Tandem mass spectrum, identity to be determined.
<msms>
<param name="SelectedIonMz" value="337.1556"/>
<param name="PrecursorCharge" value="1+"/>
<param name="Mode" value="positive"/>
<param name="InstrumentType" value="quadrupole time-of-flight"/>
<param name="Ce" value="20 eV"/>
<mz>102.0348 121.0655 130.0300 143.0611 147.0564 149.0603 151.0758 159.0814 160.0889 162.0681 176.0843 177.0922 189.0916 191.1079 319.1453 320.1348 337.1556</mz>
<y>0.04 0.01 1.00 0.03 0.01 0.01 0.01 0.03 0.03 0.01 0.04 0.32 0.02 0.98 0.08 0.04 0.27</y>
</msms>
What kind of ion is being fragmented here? [M+H]+. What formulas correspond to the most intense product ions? 319.1453 C20H19N2O2+, 191.1079 C12H15O2+, 177.0922 C11H13O2+, 130.0300 C8H4NO+, 102.0348 C7H4N+. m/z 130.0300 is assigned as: C8H4NO+. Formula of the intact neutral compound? C20H20N2O3. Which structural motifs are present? amide, methoxy, nitrile, benzene ring. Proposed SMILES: COc1cc(CC2CN(C(=O)c3ccc(C#N)cc3)C2)cc(OC)c1.
